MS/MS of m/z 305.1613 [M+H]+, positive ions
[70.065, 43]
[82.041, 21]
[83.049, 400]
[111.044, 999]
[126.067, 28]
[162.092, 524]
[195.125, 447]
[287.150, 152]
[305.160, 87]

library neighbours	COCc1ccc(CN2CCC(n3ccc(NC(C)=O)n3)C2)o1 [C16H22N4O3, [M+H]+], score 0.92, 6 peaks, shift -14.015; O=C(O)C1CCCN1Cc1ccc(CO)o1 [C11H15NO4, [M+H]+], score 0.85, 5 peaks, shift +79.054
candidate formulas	C7H22ClFN8O2 (+0.6 ppm), C15H20N4O3 (+1.6 ppm), C14H25ClN2O3 (-4.4 ppm), C9H22F2N4O5 (-5.9 ppm), C14H24O7 (+6.0 ppm); 20 CHNOPSFCl formulas within 10 ppm
formula	C15H20N4O3
fragments	195.125 C9H15N4O+, 162.092 C10H12NO+, 111.044 C6H7O2+
groups	amide; alcohol; tertiary amine; pyrrolidine; furan; pyrazole
smiles	CC(=O)Nc1ccn(C2CCN(Cc3ccc(CO)o3)C2)n1
instrument	Bruker timsTOF Pro 2
collision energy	stepped 20/40/60 eV
ccs	168.5
